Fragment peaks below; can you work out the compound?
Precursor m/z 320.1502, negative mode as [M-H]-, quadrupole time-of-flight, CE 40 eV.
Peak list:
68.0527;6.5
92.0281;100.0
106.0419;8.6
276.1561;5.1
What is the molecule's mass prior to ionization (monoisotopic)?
321.1576
Parent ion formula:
C17H22NO5-
Assign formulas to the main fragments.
106.0419 C7H6O-, 92.0281 C6H4O-
What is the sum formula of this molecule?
C17H23NO5
Index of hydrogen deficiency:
7
Structural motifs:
carboxylic acid; alcohol; tertiary amine; benzene ring; morpholine
Identify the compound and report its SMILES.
O=C(O)c1ccc(OCC(O)CN2CCOCC23CCC3)cc1
